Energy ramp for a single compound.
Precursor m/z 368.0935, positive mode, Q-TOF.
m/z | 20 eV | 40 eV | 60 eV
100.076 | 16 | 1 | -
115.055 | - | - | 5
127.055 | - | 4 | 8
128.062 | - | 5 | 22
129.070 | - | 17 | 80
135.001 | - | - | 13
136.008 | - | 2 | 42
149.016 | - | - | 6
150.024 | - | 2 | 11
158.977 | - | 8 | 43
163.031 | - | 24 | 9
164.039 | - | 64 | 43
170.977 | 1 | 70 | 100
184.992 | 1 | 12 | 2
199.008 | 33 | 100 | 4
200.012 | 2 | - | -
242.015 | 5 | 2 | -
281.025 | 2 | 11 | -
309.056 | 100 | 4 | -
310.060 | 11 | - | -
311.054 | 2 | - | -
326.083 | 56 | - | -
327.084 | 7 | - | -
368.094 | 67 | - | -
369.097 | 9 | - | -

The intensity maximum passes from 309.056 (C15H15Cl2N2O+) at low energy to 170.977 (C8H5Cl2+) at high energy.
- By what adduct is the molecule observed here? [M+H]+
- What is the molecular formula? C17H19Cl2N3O2
- Give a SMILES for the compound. CC(=O)NC(C)(C)c1noc(C2(c3ccc(Cl)c(Cl)c3)CCC2)n1
